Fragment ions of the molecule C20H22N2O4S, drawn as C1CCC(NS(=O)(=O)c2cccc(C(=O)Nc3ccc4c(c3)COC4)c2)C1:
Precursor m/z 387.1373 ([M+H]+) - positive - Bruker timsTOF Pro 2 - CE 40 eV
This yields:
[
(105.0340 : 53) (C7H5O+)
(121.0292 : 29)
(168.9966 : 59) (C7H5O3S+)
(170.0612 : 25)
(184.0069 : 100) (C7H6NO3S+)
(190.0656 : 25) (C14H8N+)
(204.1020 : 26)
(208.0763 : 26) (C14H10NO+)
(209.0837 : 31)
(210.0920 : 47) (C14H12NO+)
(252.0689 : 50) (C12H14NO3S+)
(289.0645 : 30) (C14H13N2O3S+)
]
